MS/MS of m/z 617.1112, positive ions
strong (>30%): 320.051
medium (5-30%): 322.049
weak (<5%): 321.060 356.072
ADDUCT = [2M+Na]+
FORMULA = C12H15N3O2S2
INSTRUMENT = Bruker timsTOF Pro 2
COLLISION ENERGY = 20 eV
CCS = 231.4
